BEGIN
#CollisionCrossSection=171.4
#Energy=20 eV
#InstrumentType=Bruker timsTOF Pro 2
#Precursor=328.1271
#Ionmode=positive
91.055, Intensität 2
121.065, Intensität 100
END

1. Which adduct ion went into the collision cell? [M+H]+
2. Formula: C15H16F3N3O2
3. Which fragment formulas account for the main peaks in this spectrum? 121.065 C8H9O+
4. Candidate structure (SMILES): c1(C(=O)N(C)Cc2cccc(OC)c2)[nH]nc(C(F)(F)F)c1C
